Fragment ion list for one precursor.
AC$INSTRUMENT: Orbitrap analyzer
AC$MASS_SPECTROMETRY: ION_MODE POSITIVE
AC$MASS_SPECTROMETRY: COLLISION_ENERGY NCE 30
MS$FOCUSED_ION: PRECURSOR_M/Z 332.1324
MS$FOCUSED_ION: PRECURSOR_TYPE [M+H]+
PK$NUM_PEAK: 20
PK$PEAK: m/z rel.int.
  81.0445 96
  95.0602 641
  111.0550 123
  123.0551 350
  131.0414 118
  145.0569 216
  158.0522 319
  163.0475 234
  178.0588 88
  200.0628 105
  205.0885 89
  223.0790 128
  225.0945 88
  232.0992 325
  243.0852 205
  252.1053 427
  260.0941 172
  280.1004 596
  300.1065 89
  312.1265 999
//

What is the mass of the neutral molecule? 331.1256. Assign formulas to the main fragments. 312.1265 C13H16F2N5O2+; 280.1004 C12H12F2N5O+; 252.1053 C11H12F2N5+; 123.0551 C6H7N2O+; 95.0602 C5H7N2+. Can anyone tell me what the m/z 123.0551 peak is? C6H7N2O+. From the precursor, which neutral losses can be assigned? FH (hydrogen fluoride) to 312.1265. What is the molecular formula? C13H16F3N5O2. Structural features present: amide; methoxy; pyrazole; trifluoromethyl. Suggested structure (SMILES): COC(C(=O)NCc1cc(C(F)(F)F)nn1C)c1cnn(C)c1.
